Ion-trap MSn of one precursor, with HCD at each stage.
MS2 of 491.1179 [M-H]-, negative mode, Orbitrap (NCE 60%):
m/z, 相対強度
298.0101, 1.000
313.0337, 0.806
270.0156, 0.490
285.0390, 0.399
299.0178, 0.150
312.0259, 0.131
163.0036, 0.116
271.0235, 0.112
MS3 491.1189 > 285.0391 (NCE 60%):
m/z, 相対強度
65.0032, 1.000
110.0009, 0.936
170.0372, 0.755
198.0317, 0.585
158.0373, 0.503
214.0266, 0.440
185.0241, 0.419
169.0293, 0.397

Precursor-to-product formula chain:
C23H23O12- -(C8H14O6)-> C15H9O6-
Question: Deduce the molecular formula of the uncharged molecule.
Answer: C23H24O12
Question: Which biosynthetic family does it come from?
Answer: Shikimates and Phenylpropanoids > Flavonoids
Question: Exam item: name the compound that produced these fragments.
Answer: jaceoside
Question: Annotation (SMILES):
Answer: COc1cc(-c2cc(=O)c3c(O)c(OC)c(OC4OC(CO)C(O)C(O)C4O)cc3o2)ccc1O
